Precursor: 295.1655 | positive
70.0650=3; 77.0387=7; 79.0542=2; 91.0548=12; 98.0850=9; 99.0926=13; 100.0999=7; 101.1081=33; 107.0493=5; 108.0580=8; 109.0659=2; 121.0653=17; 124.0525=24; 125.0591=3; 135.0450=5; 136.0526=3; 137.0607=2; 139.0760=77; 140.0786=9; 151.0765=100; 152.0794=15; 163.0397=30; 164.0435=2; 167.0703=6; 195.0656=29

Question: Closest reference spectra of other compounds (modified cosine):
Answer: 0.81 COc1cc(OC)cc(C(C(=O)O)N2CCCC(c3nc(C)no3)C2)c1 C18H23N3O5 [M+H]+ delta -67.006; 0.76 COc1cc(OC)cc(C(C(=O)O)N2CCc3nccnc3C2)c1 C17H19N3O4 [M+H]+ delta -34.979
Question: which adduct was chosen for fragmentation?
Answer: [M+H]+
Question: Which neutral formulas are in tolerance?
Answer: C15H22N2O4 (+0.9 ppm), C14H27ClO4 (-5.3 ppm), C15H22F4O (-8.3 ppm), C13H21F3N2O2 (+9.2 ppm); 21 CHNOPSFCl formulas within 10 ppm
Question: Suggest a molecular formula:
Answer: C15H22N2O4
Question: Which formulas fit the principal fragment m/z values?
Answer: 151.0765 C9H11O2+; 139.0760 C8H11O2+; 101.1081 C5H13N2+
Question: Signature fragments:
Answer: 91.0548 = benzyl/tropylium
Question: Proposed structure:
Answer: c1c(OC)cc(OC)cc1C(C(=O)O)N1CCN(C)CC1
Question: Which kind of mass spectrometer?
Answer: Bruker timsTOF Pro 2
Question: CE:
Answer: 40 eV
Question: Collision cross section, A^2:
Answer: 170.5
